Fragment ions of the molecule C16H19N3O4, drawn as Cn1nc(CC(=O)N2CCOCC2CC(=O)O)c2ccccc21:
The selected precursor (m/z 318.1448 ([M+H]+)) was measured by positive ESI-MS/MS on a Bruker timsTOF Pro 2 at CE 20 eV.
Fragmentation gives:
# peak_mz	Height	annotation
318.1449	1.00	C16H20N3O4+
146.0815	0.57	C6H12NO3+
216.1132	0.53	C12H14N3O+
145.0764	0.47	C9H9N2+
191.0820	0.31
258.1238	0.27	C14H16N3O2+
173.0715	0.17	C10H9N2O+
300.1347	0.15	C16H18N3O3+
86.0596	0.11	C4H8NO+
Collision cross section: 173.7
